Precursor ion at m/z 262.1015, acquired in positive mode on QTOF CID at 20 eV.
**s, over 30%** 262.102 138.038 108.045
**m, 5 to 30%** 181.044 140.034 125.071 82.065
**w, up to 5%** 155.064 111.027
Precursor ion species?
[M+H]+
Calculated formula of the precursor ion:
C13H16N3OS+
Formula:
C13H15N3OS
Anyone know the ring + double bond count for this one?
8
Structure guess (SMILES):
Cc1c[nH]cc1C(=O)NC1CCc2ncsc2C1
